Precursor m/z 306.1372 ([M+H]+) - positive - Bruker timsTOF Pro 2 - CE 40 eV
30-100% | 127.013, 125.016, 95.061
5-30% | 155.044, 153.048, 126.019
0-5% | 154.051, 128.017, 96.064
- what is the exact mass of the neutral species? 305.1295
- Give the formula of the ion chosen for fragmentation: C16H21ClN3O+
- Fragment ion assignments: 153.048 C9H10Cl+; 125.016 C7H6Cl+; 95.061 C5H7N2+
- m/z 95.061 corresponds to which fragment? C5H7N2+
- m/z 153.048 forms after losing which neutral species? C7H11N3O
- Any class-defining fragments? 125.016 = chlorobenzyl
- What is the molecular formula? C16H20ClN3O
- Note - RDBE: 8
- Contained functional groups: amide, benzene ring, imidazole, aryl chloride
- Structure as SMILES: CN(Cc1nccn1C)C(=O)C(C)(C)c1ccccc1Cl
